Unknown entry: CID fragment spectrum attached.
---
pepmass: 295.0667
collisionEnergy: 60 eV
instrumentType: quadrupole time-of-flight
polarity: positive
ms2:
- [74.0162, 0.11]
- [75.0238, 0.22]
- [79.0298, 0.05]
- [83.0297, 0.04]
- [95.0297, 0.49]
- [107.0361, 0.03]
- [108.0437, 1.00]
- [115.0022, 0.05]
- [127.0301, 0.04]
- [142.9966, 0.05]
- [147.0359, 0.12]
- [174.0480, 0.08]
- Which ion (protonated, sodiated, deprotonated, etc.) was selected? [M+H]+
- Molecular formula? C12H11FN4O2S
- functional_groups: aniline nitrogen; nitrile; sulfonamide; benzene ring; pyrazole; aryl fluoride
- Molecular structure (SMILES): CCn1ncc(C#N)c1NS(=O)(=O)c1ccccc1F
- Compound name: N-(4-cyano-1-ethyl-1H-pyrazol-5-yl)-2-fluorobenzene-1-sulfonamide
